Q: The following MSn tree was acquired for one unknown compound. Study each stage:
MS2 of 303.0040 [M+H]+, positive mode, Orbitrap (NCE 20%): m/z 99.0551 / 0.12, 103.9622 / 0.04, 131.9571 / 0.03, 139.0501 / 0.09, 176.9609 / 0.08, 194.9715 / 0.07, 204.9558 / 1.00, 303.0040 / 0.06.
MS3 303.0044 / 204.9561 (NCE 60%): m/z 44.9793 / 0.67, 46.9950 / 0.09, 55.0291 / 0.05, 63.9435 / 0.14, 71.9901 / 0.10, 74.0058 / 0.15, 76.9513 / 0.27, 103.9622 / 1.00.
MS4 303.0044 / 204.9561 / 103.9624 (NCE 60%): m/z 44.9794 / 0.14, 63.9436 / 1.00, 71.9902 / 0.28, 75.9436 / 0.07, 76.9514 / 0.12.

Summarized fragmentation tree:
C9H11N4O2S3+, minus C4H6N2O gives C5H5N2OS3+
Formula: C9H10N4O2S3
Smiles: CSc1nsc(SCC(=O)Nc2cc(C)on2)n1
